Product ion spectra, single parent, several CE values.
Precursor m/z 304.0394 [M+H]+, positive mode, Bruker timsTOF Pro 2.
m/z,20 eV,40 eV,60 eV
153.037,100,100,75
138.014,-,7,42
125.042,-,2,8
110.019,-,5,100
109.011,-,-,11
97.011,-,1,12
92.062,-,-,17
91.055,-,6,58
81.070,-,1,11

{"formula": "C11H11F2N3OS2", "smiles": "CCc1sc(C(=O)Nc2nnc(C(F)F)s2)cc1C", "name": "N-[5-(difluoromethyl)-1,3,4-thiadiazol-2-yl]-5-ethyl-4-methylthiophene-2-carboxamide"}
